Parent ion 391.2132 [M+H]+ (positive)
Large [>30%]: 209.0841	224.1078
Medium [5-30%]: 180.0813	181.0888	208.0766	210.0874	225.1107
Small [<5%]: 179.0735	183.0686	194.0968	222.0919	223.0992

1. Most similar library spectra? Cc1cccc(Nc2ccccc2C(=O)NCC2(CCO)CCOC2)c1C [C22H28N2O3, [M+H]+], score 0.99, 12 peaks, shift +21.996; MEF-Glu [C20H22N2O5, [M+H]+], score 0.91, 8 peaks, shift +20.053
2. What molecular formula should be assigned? C23H26N4O2
3. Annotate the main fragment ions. 224.1078 C15H14NO+; 209.0841 C12H9N4+; 208.0766 C14H10NO+
4. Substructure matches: amide; aniline nitrogen; benzene ring; morpholine; pyrazole
5. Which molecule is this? 2,3-dimethyl-N-(2-{2-[(1H-pyrazol-1-yl)methyl]morpholine-4-carbonyl}phenyl)aniline
6. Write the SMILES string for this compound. Cc1cccc(Nc2ccccc2C(=O)N2CCOC(Cn3cccn3)C2)c1C
7. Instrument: Bruker timsTOF Pro 2
8. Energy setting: 60 eV
9. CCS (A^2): 185.2
